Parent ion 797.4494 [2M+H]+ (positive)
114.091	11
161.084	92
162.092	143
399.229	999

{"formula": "C23H30N2O4", "fragments": "399.229 C23H31N2O4+, 162.092 C10H12NO+", "smiles": "COc1ccc(OCCNC(=O)c2ccc(CN3CC(C)OC(C)C3)cc2)cc1", "name": "4-[(2,6-dimethylmorpholin-4-yl)methyl]-N-[2-(4-methoxyphenoxy)ethyl]benzamide", "instrument": "Bruker timsTOF Pro 2", "collision_energy": "20/40/60 eV combined", "ccs": "280.4"}
